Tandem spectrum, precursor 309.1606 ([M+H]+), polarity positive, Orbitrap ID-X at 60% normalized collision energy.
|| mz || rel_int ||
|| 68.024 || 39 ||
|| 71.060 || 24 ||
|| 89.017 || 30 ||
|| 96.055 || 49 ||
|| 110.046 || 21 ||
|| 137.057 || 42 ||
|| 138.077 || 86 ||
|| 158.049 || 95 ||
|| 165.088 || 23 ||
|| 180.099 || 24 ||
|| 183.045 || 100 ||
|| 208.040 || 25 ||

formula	C12H20N8S
name	N2-TERT-BUTYL-N4-ETHYL-6-[3-(METHYLSULFANYL)-1H-1,2,4-TRIAZOL-1-YL]-1,3,5-TRIAZINE-2,4-DIAMINE
smiles	CCNc1nc(NC(C)(C)C)nc(-n2cnc(SC)n2)n1
